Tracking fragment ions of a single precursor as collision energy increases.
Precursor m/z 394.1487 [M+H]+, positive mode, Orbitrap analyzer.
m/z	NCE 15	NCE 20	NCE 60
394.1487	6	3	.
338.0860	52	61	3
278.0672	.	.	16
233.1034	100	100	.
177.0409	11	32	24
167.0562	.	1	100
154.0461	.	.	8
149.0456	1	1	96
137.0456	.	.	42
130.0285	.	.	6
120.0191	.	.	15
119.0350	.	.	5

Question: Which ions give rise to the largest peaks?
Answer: 338.0860 C14H11F3N5O2+, 233.1034 C11H13N4O2+, 177.0409 C7H5N4O2+, 149.0456 C6H5N4O+, 137.0456 C5H5N4O+, 120.0191 C5H2N3O+
Question: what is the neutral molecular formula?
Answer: C18H18F3N5O2
Question: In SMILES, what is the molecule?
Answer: CC(C)(C)n1ncc2c(=O)n(CC(=O)Nc3ccccc3C(F)(F)F)cnc21
